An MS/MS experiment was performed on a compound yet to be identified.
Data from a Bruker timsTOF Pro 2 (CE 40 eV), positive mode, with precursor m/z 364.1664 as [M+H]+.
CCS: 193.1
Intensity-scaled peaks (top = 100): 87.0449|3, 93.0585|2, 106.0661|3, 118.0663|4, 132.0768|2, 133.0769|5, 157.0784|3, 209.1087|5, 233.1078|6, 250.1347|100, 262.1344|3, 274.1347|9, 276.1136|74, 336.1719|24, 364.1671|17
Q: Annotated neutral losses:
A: CO (carbon monoxide) to 336.1719; C4H8O2 (C4H8O2) to 276.1136
Q: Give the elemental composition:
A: C21H21N3O3
Q: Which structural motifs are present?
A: amide; benzene ring; pyrazole
Q: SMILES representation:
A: Cc1ccc(-c2cc(NC(=O)C3COCCO3)n(-c3ccccc3)n2)cc1
